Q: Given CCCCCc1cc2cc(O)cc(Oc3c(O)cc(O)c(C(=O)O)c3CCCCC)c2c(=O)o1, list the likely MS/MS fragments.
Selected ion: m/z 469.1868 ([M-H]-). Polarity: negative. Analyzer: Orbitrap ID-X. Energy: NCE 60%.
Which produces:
137.0970, 18
146.0372, 10
149.0242, 13
161.0242, 100
165.0918, 18
179.1075, 11
190.0268, 25
193.0865, 13
203.1073, 13
205.0864, 17
218.0941, 57
247.0967, 64
271.0966, 11
281.1171, 13
309.1116, 10
407.1849, 10
